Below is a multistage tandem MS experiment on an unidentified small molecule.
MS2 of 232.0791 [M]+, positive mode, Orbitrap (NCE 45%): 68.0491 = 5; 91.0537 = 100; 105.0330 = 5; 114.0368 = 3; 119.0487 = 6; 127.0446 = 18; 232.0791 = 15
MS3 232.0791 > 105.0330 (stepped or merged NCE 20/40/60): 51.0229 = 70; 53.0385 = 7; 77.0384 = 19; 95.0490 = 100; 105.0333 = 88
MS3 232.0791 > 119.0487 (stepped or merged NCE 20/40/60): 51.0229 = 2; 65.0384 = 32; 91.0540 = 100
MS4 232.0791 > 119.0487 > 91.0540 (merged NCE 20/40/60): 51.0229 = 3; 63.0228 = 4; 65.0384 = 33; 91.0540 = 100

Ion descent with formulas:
C13H14NOS+ -(C6H9NS)-> C7H5O+
C13H14NOS+ -(C5H7NS)-> C8H7O+ -(CO)-> C7H7+
- What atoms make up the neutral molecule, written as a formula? C13H14NOS+
- What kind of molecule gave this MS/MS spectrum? Organic oxygen compounds > Organooxygen compounds > Carbonyl compounds
- Inferred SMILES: Cc1sc[n+](CC(=O)c2ccccc2)c1C
- Compound: Alagebrium
